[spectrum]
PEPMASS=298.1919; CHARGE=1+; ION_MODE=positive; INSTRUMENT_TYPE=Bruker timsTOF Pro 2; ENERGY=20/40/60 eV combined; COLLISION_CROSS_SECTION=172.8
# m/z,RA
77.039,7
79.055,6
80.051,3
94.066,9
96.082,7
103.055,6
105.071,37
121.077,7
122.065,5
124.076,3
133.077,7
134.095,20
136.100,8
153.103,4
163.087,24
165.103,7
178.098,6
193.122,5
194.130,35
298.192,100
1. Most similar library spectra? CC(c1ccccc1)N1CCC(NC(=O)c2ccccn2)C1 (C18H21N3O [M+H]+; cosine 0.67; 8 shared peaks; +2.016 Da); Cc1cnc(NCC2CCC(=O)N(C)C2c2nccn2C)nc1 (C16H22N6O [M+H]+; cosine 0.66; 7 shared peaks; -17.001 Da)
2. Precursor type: [M+H]+
3. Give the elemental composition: C18H23N3O
4. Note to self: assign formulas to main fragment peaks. 194.130 C10H16N3O+, 165.103 C9H13N2O+, 163.087 C9H11N2O+, 136.100 C8H12N2+, 133.077 C8H9N2+, 121.077 C7H9N2+, 105.071 C8H9+, 77.039 C6H5+
5. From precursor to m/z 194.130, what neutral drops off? C8H8
6. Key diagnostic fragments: 77.039 = phenyl
7. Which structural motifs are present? amide; benzene ring; pyrimidine
8. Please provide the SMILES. Cc1ncc(C(=O)N(C)C(C)c2ccccc2)c(C(C)C)n1
9. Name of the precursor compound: N,2-dimethyl-N-(1-phenylethyl)-4-(propan-2-yl)pyrimidine-5-carboxamide
